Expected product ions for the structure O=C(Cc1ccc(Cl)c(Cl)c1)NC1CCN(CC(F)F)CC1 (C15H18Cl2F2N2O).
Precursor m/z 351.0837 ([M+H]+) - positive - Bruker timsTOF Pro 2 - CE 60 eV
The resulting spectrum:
158.9770 100
94.0472 27 C3H6F2N+
148.0943 27 C7H12F2N+
120.0628 27 C5H8F2N+
92.0314 17 C3H4F2N+
123.0001 13 C7H4Cl+
74.0415 12 C3H5FN+
82.0659 4 C5H8N+
65.0211 3 C2H3F2+
146.0774 3 C7H10F2N+
89.0391 3 C7H5+
99.0007 2
132.9611 2
CCS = 180.1
